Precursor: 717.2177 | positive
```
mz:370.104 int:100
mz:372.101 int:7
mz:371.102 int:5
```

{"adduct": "[2M+Na]+", "formula": "C16H18ClN5O2", "fragments": "370.104 C16H18ClN5NaO2+", "instrument": "Bruker timsTOF Pro 2", "collision_energy": "20 eV", "ccs": "245.9"}
